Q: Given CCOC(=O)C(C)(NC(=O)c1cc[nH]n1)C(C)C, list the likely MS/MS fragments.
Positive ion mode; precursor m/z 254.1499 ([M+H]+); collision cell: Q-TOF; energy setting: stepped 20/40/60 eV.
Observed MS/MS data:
{69.070, 3}(C5H9+)  {86.097, 25}(C5H12N+)  {95.024, 94}(C4H3N2O+)  {112.051, 18}(C4H6N3O+)  {180.114, 100}(C9H14N3O+)  {208.109, 3}(C10H14N3O2+)
